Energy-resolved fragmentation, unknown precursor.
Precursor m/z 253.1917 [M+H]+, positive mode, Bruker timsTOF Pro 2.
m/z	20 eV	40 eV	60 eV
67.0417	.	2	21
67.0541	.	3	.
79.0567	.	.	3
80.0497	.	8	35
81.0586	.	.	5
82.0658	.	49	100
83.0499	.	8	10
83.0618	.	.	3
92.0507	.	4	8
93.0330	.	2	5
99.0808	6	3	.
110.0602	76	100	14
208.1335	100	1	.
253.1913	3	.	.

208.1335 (C12H18NO2+) dominates at low energy and 82.0658 (C5H8N+) at high energy.
{"fragments": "208.1335 C12H18NO2+, 110.0602 C6H8NO+, 83.0499 C5H7O+, 82.0658 C5H8N+, 80.0497 C5H6N+, 67.0417 C4H5N+", "formula": "C14H24N2O2", "smiles": "CN(C)C(CNC(=O)CC(C)(C)C)c1ccco1"}
